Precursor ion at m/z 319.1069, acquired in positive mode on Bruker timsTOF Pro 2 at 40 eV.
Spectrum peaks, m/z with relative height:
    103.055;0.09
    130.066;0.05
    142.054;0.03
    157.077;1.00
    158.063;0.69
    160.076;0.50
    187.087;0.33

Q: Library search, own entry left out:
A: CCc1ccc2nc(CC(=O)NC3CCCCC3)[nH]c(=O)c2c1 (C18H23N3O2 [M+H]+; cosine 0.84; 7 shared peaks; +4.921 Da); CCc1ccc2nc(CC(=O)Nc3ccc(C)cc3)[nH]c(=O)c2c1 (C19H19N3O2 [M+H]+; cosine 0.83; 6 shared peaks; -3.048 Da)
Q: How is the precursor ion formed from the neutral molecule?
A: [M+H]+
Q: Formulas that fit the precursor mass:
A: C11H24ClO6P (-0.9 ppm), C14H14F4N2O2 (+1.5 ppm), C10H21F2N2O3PS (+5.6 ppm); 68 CHNOPSFCl formulas within 10 ppm
Q: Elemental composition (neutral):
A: C14H14F4N2O2
Q: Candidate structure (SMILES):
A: CCc1ccc2nc(COCC(F)(F)C(F)F)[nH]c(=O)c2c1
